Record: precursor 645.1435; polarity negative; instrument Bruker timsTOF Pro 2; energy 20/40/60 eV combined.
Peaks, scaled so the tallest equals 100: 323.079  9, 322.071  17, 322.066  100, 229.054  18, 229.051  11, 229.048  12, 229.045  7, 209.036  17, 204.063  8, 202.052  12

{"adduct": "[2M-H]-", "formula": "C14H14FN3O3S", "smiles": "N(C(=O)c1ccc[nH]1)c1ccc(F)c(S(=O)(=O)NC2CC2)c1"}
